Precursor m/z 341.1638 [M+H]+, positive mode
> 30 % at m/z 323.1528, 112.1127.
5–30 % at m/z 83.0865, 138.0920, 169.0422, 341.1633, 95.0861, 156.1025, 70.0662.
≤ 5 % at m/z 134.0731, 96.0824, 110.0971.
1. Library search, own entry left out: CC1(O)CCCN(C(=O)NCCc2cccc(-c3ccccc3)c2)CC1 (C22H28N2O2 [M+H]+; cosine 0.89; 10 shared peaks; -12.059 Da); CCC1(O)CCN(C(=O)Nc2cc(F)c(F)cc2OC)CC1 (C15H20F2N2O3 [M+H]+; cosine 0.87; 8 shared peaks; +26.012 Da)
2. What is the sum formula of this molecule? C17H25ClN2O3
3. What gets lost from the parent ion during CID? H2O (water) to 323.1528
4. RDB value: 6
5. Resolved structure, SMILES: COc1ccc(CCNC(=O)N2CCCC(C)(O)CC2)c(Cl)c1
6. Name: N-[2-(2-chloro-4-methoxyphenyl)ethyl]-4-hydroxy-4-methylazepane-1-carboxamide
7. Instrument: Bruker timsTOF Pro 2
8. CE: stepped 20/40/60 eV
9. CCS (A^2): 175.1
